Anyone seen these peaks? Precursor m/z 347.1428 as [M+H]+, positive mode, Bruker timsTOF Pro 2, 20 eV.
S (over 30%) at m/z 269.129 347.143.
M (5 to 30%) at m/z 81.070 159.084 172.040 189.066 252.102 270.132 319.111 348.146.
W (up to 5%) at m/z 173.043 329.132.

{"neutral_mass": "346.1351", "precursor_ion": "C18H23N2O3S+", "fragments": "269.129 C16H17N2O2+, 189.066 C10H9N2O2+, 172.040 C10H6NO2+", "formula": "C18H22N2O3S", "rdbe": "9", "groups": "amide; benzene ring; pyridine", "smiles": "CCS(=O)C1CCCCC1NC(=O)c1cc2ccccc2c(=O)[nH]1"}
